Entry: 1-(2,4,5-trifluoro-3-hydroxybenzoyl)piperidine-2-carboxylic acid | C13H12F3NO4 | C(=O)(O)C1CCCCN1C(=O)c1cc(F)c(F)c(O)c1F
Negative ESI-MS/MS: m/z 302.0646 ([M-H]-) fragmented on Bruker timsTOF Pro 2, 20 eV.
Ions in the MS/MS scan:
282.0588	1.00;
238.0688	0.88;
302.0651	0.82;
258.0762	0.29;
127.0005	0.16;
210.0743	0.14;
218.0631	0.07;
234.0569	0.07;
147.0061	0.05
